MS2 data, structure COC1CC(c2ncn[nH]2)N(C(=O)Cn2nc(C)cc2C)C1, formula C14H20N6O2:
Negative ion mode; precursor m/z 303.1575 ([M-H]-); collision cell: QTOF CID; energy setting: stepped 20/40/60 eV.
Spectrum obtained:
Tall: 167.094	303.158 | Medium: 108.057	133.052	135.068	271.132 | Short: 93.021
CCS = 174.8
